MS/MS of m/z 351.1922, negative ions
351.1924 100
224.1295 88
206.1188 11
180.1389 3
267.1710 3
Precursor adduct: [M-H]-
Candidate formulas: C18H28N2O5 (-1.0 ppm), C17H34FO2PS (-1.8 ppm), C19H29FN2OS (+2.9 ppm); 36 CHNOPSFCl formulas within 10 ppm
Write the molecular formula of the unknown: C18H28N2O5
Any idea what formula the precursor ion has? C18H27N2O5-
What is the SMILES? O1CCN(C(=O)C2CC(=O)N(C3CCCCCC3)C2)CC1CC(=O)O
Instrument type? Bruker timsTOF Pro 2
Which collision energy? stepped 20/40/60 eV
Collision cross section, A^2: 195.1
